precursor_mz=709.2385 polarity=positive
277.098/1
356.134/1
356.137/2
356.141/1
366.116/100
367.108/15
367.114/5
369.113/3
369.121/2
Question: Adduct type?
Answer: [2M+Na]+
Question: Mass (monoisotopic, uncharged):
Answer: 343.1245
Question: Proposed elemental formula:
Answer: C17H15F2N5O
Question: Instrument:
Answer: Bruker timsTOF Pro 2
Question: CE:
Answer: 60 eV
Question: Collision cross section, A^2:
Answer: 272.5
